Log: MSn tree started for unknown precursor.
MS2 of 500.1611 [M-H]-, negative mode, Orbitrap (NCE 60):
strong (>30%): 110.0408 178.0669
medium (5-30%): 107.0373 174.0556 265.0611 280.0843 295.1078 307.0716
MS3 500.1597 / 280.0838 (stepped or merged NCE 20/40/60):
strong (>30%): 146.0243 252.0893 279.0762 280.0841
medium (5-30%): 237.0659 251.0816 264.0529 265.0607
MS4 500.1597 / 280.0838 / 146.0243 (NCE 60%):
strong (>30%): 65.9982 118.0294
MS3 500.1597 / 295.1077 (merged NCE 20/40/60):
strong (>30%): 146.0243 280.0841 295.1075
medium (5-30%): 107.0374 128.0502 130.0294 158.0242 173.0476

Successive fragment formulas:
C28H23FN3O5-, minus C12H11FNO2 gives C16H12N2O3-
C28H23FN3O5-, minus C11H8FNO2 gives C17H15N2O3-
{"formula": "C28H24FN3O5", "class": "Organooxygen compounds / Ethers", "smiles": "COc1cc2nccc(Oc3ccc(NC(=O)C4(C(=O)Nc5ccc(F)cc5)CC4)cc3)c2cc1OC", "name": "Cabozantinib"}
